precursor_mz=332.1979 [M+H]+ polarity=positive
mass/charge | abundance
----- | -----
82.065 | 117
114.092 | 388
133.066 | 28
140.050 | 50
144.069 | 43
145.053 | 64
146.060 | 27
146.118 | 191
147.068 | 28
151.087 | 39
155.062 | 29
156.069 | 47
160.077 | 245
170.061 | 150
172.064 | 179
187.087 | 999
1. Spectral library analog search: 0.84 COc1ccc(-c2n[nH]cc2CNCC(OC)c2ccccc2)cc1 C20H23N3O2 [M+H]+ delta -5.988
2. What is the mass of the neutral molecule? 331.1896
3. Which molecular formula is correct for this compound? C18H25N3O3
4. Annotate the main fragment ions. 187.087 C11H11N2O+, 172.064 C10H8N2O+, 170.061 C11H8NO+, 156.069 C10H8N2+, 146.118 C7H16NO2+, 140.050 C10H6N+, 114.092 C6H12NO+, 82.065 C5H8N+
5. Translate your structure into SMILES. COCC1CC(OC)CN1Cc1c[nH]nc1-c1ccc(OC)cc1
6. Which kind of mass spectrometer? Bruker timsTOF Pro 2
7. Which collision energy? 40 eV
8. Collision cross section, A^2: 175.1
